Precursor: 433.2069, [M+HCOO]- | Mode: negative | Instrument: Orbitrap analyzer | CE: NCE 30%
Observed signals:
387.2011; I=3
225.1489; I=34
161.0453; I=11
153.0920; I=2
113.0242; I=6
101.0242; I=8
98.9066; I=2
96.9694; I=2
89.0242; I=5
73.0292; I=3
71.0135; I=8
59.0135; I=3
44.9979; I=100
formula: C19H32O8
groups: ketone; alcohol; glycoside
smiles: CC(C=CC1(O)C(C)CC(=O)CC1(C)C)OC1OC(CO)C(O)C(O)C1O
name: Dihydroroseoside
